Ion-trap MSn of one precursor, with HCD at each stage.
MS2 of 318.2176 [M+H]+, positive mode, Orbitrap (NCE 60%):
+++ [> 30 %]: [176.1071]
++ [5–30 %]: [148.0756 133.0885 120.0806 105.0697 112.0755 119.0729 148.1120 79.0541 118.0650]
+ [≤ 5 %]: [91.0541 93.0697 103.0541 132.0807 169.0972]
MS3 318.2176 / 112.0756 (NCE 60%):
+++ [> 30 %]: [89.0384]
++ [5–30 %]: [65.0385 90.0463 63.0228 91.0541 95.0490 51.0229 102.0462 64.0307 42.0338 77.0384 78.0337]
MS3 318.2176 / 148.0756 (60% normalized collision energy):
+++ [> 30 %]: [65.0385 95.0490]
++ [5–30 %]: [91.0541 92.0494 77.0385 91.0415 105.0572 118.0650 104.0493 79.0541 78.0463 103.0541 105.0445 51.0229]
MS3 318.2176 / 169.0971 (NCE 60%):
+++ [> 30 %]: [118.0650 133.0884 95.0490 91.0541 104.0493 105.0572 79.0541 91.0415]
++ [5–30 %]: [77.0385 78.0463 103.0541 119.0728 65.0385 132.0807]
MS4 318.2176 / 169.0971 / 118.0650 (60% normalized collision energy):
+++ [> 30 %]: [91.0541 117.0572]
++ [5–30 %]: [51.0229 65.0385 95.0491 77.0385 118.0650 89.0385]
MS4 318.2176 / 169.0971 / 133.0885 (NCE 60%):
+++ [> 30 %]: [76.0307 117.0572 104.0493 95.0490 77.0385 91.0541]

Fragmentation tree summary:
C18H28N3O2+, minus C12H18N2O gives C6H10NO+
C18H28N3O2+, minus C9H18N2O gives C9H10NO+
C18H28N3O2+, minus C10H15N gives C8H13N2O2+, minus H5NO2 gives C8H8N+
Molecular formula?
C18H27N3O2
Structure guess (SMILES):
CCN(CC)c1ccc(C(=O)N2CCN3CCOCC3C2)cc1
